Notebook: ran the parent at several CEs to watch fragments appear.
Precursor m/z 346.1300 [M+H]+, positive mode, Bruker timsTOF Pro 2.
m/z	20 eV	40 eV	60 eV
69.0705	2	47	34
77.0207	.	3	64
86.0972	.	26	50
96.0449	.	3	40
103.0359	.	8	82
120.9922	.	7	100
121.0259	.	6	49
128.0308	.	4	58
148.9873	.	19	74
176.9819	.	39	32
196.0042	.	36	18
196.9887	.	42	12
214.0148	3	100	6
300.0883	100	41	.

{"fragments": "300.0883 C11H17F3NO3S+; 214.0148 C6H7F3NO2S+; 196.9887 C6H4F3O2S+; 176.9819 C6H3F2O2S+; 121.0259 C5H4F3+; 103.0359 C5H5F2+; 96.0449 C5H6NO+; 86.0972 C5H12N+", "formula": "C13H22F3NO4S", "smiles": "CCOCC(NC(=O)C1CS(=O)(=O)CC1C(F)(F)F)C(C)C"}
